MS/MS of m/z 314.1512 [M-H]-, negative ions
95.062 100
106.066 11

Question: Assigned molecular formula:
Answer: C17H21N3O3
Question: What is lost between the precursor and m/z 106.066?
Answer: C10H12N2O3
Question: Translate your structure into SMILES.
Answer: c1(C(=O)O)ccc(NC(=O)CC(C)n2nc(C)cc2C)cc1C
Question: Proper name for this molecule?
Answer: 4-[3-(3,5-dimethyl-1H-pyrazol-1-yl)butanamido]-2-methylbenzoic acid
Question: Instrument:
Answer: Bruker timsTOF Pro 2
Question: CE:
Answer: 60 eV
Question: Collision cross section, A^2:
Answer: 182.7
